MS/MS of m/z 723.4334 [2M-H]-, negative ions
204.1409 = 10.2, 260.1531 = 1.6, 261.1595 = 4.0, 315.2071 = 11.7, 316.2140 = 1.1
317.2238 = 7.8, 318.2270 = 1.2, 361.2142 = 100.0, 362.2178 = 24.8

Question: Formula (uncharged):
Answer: C20H30N2O4
Question: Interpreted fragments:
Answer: 361.2142 C20H29N2O4-; 317.2238 C19H29N2O2-; 315.2071 C19H27N2O2-; 261.1595 C15H21N2O2-; 204.1409 C13H18NO-
Question: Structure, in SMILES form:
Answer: CCC(C)N(CC(=O)O)C(=O)c1ccc(CN2CC(C)OC(C)C2)cc1
Question: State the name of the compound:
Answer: 2-[N-(butan-2-yl)-1-{4-[(2,6-dimethylmorpholin-4-yl)methyl]phenyl}formamido]acetic acid
Question: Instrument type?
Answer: Bruker timsTOF Pro 2
Question: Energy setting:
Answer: 40 eV
Question: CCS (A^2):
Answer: 275.5
